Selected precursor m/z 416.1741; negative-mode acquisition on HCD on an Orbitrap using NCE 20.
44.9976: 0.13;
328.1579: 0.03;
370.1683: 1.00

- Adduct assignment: [M+HCOO]-
- Possible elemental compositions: C19H22FN5O2 (+0.4 ppm), C20H26N3O2P (-1.0 ppm), C16H23F2N5O3 (-2.7 ppm), C18H26FNO6 (+4.0 ppm), C17H27FN3O3P (-4.1 ppm); 28 CHNOPSFCl formulas within 5 ppm
- Predicted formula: C19H22FN5O2
- Formula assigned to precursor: C20H23FN5O4-
- Can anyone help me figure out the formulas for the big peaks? 370.1683 C19H21FN5O2-; 328.1579 C17H19FN5O-
- Deduced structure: CC(=O)NCC(=O)NC1CCN(c2ccc(-c3cccc(F)c3)nn2)CC1
